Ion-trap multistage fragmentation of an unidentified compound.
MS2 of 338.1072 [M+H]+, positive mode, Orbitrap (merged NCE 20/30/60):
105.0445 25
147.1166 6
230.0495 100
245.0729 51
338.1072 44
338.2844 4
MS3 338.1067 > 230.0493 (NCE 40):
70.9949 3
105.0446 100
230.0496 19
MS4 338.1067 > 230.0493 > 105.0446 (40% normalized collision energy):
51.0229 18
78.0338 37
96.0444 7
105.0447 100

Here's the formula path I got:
C17H16N5OS+ -(C7H8O)-> C10H8N5S+
{"formula": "C17H15N5OS", "smiles": "c1cncc(-c2nnc3sc(C(CC)Oc4ccccc4)nn23)c1"}
